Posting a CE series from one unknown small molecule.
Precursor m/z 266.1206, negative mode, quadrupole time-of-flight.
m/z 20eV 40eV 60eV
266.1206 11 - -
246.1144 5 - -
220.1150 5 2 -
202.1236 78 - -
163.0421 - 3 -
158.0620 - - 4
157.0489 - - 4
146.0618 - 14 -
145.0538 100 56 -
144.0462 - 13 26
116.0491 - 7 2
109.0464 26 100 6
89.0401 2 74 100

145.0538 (C9H7NO-) dominates at low energy and 89.0401 (C7H5-) at high energy.
adduct: [M-H]-
fragments: 202.1236 C13H16NO-; 145.0538 C9H7NO-; 109.0464 C7H6F-; 89.0401 C7H5-
formula: C14H18FNO3
smiles: O=C(O)CN(C(=O)c1ccc(C)cc1F)C(C)CC
name: 2-[N-(butan-2-yl)-1-(2-fluoro-4-methylphenyl)formamido]acetic acid
